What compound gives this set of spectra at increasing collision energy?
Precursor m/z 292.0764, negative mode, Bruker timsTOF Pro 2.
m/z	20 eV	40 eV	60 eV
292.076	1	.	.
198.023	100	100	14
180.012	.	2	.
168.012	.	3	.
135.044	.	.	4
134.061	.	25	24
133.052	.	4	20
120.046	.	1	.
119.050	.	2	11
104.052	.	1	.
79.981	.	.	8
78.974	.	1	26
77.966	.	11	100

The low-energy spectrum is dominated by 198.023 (C8H8NO3S-), the high-energy spectrum by 77.966 (NO2S-).
Adduct	[M-H]-
Fragments	198.023 C8H8NO3S-, 119.050 C8H7O-, 78.974 HNO2S-, 77.966 NO2S-
Formula	C13H15N3O3S
Smiles	CC(NS(=O)(=O)c1cccc2c1OCC2)c1cc[nH]n1
